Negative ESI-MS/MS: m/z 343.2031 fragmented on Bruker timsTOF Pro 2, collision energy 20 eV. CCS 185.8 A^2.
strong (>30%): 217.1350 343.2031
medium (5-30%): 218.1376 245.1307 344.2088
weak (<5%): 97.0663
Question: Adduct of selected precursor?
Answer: [M-H]-
Question: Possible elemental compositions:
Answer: C20H28N2O3 (+1.1 ppm), C10H26F2N8O3 (+2.3 ppm), C19H33ClO3 (-4.2 ppm), C18H25FN6 (-6.1 ppm), C17H32N2O3S (-8.7 ppm); 26 CHNOPSFCl formulas within 10 ppm
Question: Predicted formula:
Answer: C20H28N2O3
Question: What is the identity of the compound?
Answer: N-[1-(1-hydroxycyclohexanecarbonyl)piperidin-4-yl]-2-methylbenzamide
Question: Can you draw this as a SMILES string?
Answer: Cc1ccccc1C(=O)NC1CCN(C(=O)C2(O)CCCCC2)CC1
